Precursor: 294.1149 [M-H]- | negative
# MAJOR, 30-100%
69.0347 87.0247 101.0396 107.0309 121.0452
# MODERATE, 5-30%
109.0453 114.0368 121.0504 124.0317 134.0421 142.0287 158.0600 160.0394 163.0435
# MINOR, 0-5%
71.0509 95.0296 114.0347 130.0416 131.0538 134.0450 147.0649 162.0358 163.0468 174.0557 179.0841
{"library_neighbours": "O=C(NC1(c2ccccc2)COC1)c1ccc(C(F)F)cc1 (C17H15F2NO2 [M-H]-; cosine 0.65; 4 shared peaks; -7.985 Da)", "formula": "C15H18FNO4", "fragments": "160.0394 C9H6NO2-; 121.0452 C8H6F-; 109.0453 C7H6F-; 107.0309 C7H4F-; 69.0347 C4H5O-", "smiles": "CN(CC(=O)O)C(=O)c1ccc(F)c(COCC2CC2)c1", "instrument": "Bruker timsTOF Pro 2", "collision_energy": "60 eV", "ccs": "166.4"}
